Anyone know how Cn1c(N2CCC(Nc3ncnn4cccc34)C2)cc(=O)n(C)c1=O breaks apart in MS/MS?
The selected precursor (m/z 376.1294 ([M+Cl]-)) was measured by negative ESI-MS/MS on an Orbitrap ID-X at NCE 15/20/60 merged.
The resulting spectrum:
strong (>30%): 91.0296 [C5H3N2-] 340.1526 [C16H18N7O2-]
medium (5-30%): 132.0561 [C7H6N3-] 133.0514 [C6H5N4-] 173.0825 [C9H9N4-]
weak (<5%): 41.0141 146.0717 [C8H8N3-] 154.0616 376.1289
